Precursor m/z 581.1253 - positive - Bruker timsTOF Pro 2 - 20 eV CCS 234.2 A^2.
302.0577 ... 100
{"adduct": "[2M+Na]+", "neutral_mass": "279.0678", "formula": "C12H13N3O3S", "precursor_ion": "C24H26N6NaO6S2+"}
